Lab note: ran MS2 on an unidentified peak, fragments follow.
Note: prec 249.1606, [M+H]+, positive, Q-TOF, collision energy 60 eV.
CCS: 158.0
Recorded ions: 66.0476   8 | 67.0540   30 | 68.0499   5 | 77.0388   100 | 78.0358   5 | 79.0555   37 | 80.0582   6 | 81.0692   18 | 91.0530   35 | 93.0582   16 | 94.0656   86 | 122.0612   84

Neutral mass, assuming [M+H]+: 249.1606 - 1.0073 = 248.1533 Da.
Mass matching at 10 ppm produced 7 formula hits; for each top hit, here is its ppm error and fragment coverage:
C7H20N8S +0.6 ppm, 67%
C11H21FN2O3 -1.2 ppm, 47%
C14H20N2O2 +3.4 ppm, 97%
C7H17FN8O +9.6 ppm, 48%
The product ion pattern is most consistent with C14H20N2O2 (mass error +3.4 ppm, RDBE 6).
The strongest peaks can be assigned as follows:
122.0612 C7H8NO+, loss of C7H13NO
94.0656 C6H8N+, loss of C8H13NO2
91.0530 C7H7+, loss of C7H14N2O2
79.0555 C6H7+, loss of C8H14N2O2
77.0388 C6H5+, loss of C8H16N2O2
Each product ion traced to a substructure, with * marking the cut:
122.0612 *C(=O)c1[nH]c(C)cc1C
94.0656 *c1[nH]c(C)cc1C
Candidate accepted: Cc1cc(C)c(C(=O)N2CCC3(CCOC3)C2)[nH]1, C14H20N2O2.
